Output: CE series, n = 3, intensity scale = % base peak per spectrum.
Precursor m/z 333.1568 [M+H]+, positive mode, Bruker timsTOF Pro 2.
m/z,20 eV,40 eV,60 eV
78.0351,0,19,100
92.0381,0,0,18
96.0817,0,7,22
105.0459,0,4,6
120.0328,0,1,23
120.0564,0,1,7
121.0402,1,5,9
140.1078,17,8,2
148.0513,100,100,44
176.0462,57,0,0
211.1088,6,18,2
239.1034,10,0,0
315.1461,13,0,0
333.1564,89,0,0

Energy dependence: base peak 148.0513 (C7H6N3O+) at low CE -> 78.0351 (C5H4N+) at high CE.
Q: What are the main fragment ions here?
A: 315.1461 C16H19N4O3+; 176.0462 C8H6N3O2+; 148.0513 C7H6N3O+; 140.1078 C8H14NO+; 96.0817 C6H10N+; 78.0351 C5H4N+
Q: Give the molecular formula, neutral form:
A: C16H20N4O4
Q: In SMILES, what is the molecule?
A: O=C(O)CCC1CCCN(C(=O)Cn2nc3ccccn3c2=O)C1
